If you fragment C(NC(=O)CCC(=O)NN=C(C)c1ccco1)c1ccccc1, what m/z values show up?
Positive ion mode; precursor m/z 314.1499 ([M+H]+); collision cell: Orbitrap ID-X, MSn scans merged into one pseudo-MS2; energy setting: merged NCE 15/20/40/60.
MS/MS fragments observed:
51.023,3
53.038,18
55.018,6
57.045,4
63.023,2
65.038,24
80.049,6
81.033,16
91.054,100
93.033,13
97.076,4
108.044,66
125.071,23
139.050,9
190.086,37
207.076,59
314.150,11
